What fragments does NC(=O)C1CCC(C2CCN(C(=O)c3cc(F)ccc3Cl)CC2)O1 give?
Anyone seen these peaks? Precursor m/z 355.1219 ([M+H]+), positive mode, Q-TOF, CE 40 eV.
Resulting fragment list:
strong (>30%): 156.986 [C7H3ClFO+]
medium (5-30%): 91.055 [C7H7+] 93.070 [C7H9+] 119.086 [C9H11+] 310.101 [C16H18ClFNO2+]
weak (<5%): 107.086 [C8H11+] 109.102 [C8H13+] 128.991 [C6H3ClF+] 137.096 [C9H13O+] 147.081 174.012 [C7H6ClFNO+] 181.134 [C10H17N2O+] 186.012 [C8H6ClFNO+]
